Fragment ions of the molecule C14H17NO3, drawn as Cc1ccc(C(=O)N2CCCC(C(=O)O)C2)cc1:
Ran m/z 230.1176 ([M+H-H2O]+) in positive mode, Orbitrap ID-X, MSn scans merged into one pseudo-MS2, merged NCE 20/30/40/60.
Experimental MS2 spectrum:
above 30% of base peak: 91.0540 119.0489 65.0385. 5-30%: 109.0645. below 5%: 230.1169 202.1224 63.0229 41.0386.
